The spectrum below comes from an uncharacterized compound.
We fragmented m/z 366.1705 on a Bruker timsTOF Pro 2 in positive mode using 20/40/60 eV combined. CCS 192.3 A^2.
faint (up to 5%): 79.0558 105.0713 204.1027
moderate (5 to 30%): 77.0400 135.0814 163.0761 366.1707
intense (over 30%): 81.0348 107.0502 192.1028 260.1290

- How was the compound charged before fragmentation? [M+H]+
- Formula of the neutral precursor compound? C22H23NO4
- Molecular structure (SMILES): Cc1ccc(C)c(OCC(=O)N(Cc2ccc(O)cc2)Cc2ccco2)c1
